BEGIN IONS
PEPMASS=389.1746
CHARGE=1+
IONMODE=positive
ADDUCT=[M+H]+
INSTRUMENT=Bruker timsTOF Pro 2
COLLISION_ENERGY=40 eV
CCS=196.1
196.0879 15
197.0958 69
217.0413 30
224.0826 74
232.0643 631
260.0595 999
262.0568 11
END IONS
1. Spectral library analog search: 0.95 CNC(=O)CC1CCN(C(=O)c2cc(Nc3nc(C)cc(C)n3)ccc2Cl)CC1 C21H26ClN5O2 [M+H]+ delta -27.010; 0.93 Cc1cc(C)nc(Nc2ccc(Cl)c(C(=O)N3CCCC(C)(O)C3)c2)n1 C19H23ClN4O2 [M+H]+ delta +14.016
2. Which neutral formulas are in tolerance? C20H25ClN4O2 (+1.9 ppm), C16H29N4O3PS (-6.4 ppm), C10H29ClN10S2 (-8.6 ppm); 108 CHNOPSFCl formulas within 10 ppm
3. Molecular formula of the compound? C20H25ClN4O2
4. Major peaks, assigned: 260.0595 C13H11ClN3O+; 232.0643 C12H11ClN3+; 224.0826 C13H10N3O+; 217.0413 C13H10ClO+
5. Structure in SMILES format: c1(C)cc(C)nc(Nc2ccc(Cl)c(C(=O)N3CCC(CCCO)C3)c2)n1
